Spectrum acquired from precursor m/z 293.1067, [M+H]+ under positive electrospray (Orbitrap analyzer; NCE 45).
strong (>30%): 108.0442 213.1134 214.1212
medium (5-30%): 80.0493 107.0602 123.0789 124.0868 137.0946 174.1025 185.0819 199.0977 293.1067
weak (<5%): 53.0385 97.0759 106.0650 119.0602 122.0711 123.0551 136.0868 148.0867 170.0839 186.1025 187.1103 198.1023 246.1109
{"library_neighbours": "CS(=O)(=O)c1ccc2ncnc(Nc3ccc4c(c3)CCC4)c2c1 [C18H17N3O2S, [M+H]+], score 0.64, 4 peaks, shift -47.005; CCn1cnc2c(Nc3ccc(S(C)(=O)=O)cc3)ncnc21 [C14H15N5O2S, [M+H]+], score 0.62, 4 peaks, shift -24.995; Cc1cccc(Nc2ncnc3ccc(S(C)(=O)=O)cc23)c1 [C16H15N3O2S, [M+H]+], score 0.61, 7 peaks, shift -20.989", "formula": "C13H16N4O2S", "smiles": "CCc1cc(NCc2ccc(S(C)(=O)=O)nc2)ncn1"}
